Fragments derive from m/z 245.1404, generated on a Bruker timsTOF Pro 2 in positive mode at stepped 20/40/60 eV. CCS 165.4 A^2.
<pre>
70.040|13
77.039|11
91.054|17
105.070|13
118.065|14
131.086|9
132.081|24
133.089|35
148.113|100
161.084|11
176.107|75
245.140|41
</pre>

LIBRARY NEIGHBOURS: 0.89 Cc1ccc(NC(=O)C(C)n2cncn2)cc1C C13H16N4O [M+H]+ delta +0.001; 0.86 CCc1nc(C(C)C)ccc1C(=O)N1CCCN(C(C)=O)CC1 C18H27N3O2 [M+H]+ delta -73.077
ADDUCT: [M+H]+
NEUTRAL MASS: 244.1324
CANDIDATE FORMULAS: C10H17FN4O2 (-1.8 ppm), C13H16N4O (+2.9 ppm), C13H24S2 (+4.8 ppm), C8H16F4N4 (+8.3 ppm), C12H20O5 (+8.4 ppm); 9 CHNOPSFCl formulas within 10 ppm
FORMULA: C13H16N4O
DIAGNOSTIC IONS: 77.039 = phenyl
NAME: N-(3,5-dimethylphenyl)-2-(1H-1,2,4-triazol-1-yl)propanamide
SMILES: Cc1cc(C)cc(NC(=O)C(C)n2cncn2)c1
